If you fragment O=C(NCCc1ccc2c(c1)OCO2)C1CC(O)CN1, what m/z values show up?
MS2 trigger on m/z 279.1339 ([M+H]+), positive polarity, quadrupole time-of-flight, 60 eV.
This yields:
91.055;100|86.061;94|119.050;40|68.051;36|149.060;20
Ion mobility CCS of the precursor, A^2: 162.4
